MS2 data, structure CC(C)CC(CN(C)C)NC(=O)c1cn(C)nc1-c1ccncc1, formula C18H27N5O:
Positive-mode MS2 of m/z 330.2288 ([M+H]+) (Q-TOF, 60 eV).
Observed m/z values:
Minor:
105.047 143.049 158.072 [C9H8N3+] 171.044 [C9H5N3O+]
Intermediate:
77.040 103.055 104.051 130.066 131.063 132.045
Dominant:
186.067 [C10H8N3O+]
Collision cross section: 181.8
